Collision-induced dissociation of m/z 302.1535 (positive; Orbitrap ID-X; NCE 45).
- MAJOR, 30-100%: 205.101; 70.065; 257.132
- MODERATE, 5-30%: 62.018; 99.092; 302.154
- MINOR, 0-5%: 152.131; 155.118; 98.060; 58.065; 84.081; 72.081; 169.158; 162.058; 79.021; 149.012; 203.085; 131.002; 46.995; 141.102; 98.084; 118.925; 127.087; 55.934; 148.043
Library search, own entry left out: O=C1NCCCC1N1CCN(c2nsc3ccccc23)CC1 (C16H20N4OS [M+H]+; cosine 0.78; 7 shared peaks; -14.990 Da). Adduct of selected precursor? [M+H]+. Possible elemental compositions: C13H23N3O3S (+0.7 ppm), C12H25ClFNO4 (+2.0 ppm), C16H19F4N (+2.9 ppm), C8H24ClN7OS (+3.5 ppm); 14 CHNOPSFCl formulas within 5 ppm. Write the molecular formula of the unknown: C13H23N3O3S. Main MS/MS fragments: 257.132 C12H21N2O2S+; 205.101 C8H17N2O2S+; 99.092 C5H11N2+; 70.065 C4H8N+; 62.018 C2H6S+. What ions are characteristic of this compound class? 84.081 = tetrahydropyridinium (piperidine type). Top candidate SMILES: O=C1NCCCC1N1CCCN(S(=O)(=O)C2CC2)CC1.
